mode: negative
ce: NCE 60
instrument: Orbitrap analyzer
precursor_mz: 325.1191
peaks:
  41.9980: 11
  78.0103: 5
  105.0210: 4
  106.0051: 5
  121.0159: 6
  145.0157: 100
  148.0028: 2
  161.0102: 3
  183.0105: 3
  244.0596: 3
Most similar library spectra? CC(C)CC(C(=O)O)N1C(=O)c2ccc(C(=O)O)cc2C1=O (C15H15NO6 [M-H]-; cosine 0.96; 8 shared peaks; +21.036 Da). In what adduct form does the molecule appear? [M-H]-. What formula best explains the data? C18H18N2O4. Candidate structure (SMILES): CC(C)CNC(=O)c1ccc2c(c1)C(=O)N(Cc1ccco1)C2=O.
